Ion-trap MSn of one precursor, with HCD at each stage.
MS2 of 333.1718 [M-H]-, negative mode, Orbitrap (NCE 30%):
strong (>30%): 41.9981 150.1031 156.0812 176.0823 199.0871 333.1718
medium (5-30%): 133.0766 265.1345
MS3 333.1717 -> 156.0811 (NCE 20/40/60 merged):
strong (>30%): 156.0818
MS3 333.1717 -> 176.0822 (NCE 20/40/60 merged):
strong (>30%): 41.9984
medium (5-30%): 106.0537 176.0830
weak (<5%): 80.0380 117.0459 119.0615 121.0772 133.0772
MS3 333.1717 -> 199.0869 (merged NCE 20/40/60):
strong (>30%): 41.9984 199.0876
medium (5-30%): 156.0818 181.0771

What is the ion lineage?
C20H21N4O- -(C9H11N3O)-> C11H10N-
C20H21N4O- -(C11H11N)-> C9H10N3O-
C20H21N4O- -(C8H10N2)-> C12H11N2O-
Suggest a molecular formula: C20H22N4O
Enter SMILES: n1cc[nH]c1C1CCCCN1C(=O)c1ccc(Cc2ccccc2)[nH]1
